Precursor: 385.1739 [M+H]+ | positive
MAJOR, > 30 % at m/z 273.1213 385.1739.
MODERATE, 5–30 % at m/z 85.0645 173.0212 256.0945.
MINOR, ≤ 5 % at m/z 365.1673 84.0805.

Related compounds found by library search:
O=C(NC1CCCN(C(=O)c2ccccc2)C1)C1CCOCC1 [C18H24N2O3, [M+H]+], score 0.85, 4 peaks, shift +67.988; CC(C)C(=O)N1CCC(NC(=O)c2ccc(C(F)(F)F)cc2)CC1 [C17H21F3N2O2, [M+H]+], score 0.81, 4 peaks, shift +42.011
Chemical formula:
C19H23F3N2O3
What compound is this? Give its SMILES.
O=C(NC1CCN(C(=O)c2ccccc2C(F)(F)F)CC1)C1CCOCC1
MS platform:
Orbitrap ID-X
Collision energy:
NCE 20
